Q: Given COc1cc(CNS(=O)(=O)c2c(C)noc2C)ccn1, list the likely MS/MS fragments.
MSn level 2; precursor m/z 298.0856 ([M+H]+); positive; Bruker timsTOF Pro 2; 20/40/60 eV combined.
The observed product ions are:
strong (>30%): 105.045 [C6H5N2+] 137.071 [C7H9N2O+] 298.086 [C12H16N3O4S+]
medium (5-30%): 78.034 [C5H4N+] 109.052 [C6H7NO+] 122.048 [C6H6N2O+] 123.061
weak (<5%): 80.050 [C5H6N+] 91.042 [C6H5N+] 93.045 [C5H5N2+] 94.052 [C5H6N2+] 95.061 [C5H7N2+]
